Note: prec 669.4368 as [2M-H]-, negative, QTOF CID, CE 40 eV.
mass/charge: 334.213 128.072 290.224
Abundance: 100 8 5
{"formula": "C18H29N3O3", "precursor_ion": "C36H57N6O6-", "smiles": "Cc1nn(CC(C)C)c(C)c1CCC(=O)N1CCCC(C(=O)O)C1"}
